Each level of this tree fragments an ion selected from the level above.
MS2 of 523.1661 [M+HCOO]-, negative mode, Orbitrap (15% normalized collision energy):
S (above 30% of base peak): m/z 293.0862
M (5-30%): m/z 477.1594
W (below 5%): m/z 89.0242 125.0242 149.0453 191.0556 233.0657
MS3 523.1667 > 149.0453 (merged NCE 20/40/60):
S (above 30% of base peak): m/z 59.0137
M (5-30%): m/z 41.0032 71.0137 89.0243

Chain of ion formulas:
C21H31O15- -(C16H22O10)-> C5H9O5-
formula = C20H30O13
smiles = COc1cc(OC2OC(COC3OCC(O)(CO)C3O)C(O)C(O)C2O)cc(OC)c1OC
name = Kelampayoside A
